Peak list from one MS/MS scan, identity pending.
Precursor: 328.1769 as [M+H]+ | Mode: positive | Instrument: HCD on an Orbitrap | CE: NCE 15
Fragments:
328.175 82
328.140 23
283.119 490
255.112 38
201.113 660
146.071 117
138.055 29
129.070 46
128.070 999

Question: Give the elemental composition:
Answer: C17H21N5O2
Question: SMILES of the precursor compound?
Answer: CCNC(=O)CCC(=O)N1CC(n2cc(-c3ccccc3)nn2)C1
